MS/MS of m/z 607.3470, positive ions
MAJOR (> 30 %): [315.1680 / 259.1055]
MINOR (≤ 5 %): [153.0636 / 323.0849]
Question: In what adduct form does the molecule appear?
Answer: [2M+Na]+
Question: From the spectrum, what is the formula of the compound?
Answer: C16H24N2O3
Question: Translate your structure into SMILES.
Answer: CC(C)(C)Oc1ccccc1CNC(=O)N1CCOCC1
Question: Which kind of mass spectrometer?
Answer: Bruker timsTOF Pro 2
Question: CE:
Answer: 40 eV
Question: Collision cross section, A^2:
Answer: 237.3
